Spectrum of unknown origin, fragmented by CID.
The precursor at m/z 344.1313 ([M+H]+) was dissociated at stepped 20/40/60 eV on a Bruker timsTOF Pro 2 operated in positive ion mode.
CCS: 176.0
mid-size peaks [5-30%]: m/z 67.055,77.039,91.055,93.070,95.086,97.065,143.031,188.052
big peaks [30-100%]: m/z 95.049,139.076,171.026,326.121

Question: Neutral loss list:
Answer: H2O (water) to 326.121
Question: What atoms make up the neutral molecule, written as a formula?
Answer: C16H19F2NO5
Question: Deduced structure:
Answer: COc1ccc(F)c(C(=O)NCC(C(=O)O)C2CCOCC2)c1F
Question: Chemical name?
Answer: 3-[(2,6-difluoro-3-methoxyphenyl)formamido]-2-(oxan-4-yl)propanoic acid
